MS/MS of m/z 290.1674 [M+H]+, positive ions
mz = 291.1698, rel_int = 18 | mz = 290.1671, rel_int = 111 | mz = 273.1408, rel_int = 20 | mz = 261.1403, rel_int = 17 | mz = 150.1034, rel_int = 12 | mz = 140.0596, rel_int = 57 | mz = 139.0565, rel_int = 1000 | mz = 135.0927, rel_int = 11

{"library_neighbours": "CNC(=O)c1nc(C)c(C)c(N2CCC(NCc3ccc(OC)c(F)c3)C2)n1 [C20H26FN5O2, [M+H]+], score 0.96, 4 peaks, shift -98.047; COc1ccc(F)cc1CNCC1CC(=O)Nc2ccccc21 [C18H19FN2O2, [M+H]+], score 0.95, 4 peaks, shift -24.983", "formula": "C16H20FN3O", "precursor_ion": "C16H21FN3O+", "fragments": "139.0565 C8H8FO+", "smiles": "COc1ccc(CN2CCCC2c2cnn(C)c2)cc1F", "instrument": "Bruker timsTOF Pro 2", "collision_energy": "20 eV"}
